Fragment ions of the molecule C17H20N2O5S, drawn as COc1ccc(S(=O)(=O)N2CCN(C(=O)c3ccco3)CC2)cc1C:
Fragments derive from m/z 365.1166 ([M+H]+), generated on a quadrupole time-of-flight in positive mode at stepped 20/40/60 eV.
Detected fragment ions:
365.1172 <745> "C17H21N2O5S+"
297.0906 <70> "C13H17N2O4S+"
185.0272 <999> "C8H9O3S+"
179.0821 <292> "C9H11N2O2+"
149.0677 <186>
137.0603 <298> "C8H9O2+"
121.0654 <579> "C8H9O+"
106.0416 <128> "C7H6O+"
95.0131 <452> "C5H3O2+"
91.0546 <905> "C7H7+"
84.0686 <65> "C4H8N2+"
77.0389 <256> "C6H5+"
Collision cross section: 184.9
